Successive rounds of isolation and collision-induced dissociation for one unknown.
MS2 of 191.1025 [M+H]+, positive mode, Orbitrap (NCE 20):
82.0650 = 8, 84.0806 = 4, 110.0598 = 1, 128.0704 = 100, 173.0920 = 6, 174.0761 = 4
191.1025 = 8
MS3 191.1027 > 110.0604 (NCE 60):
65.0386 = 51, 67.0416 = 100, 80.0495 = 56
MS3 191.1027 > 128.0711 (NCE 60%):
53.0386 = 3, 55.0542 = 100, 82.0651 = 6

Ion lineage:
C7H15N2O4+ -(CH7NO3)-> C6H8NO+
C7H15N2O4+ -(CH5NO2)-> C6H10NO2+
{"formula": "C7H14N2O4", "np_class": "Amino acids and Peptides; Small peptides; Aminoacids", "smiles": "NC(CCCC(N)C(=O)O)C(=O)O", "name": "2,6-Diaminopimelic acid", "main_genus": "Streptomyces"}
